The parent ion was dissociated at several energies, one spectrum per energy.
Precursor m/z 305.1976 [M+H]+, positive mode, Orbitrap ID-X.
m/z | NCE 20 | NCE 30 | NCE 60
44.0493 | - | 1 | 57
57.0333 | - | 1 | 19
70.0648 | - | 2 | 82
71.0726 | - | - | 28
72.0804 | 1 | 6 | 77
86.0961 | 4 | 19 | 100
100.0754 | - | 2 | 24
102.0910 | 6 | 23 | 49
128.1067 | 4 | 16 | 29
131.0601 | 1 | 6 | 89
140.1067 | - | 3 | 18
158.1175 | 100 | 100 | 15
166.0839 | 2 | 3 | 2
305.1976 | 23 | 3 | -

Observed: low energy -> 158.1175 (C8H16NO2+) base peak; high energy -> 86.0961 (C5H12N+) base peak.
Fragments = 158.1175 C8H16NO2+; 140.1067 C8H14NO+; 131.0601 C8H7N2+; 128.1067 C7H14NO+; 102.0910 C5H12NO+; 100.0754 C5H10NO+; 86.0961 C5H12N+; 72.0804 C4H10N+
Formula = C16H24N4O2
Smiles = CC1COCC(CO)(CNCc2cccc3[nH]ncc23)N1C
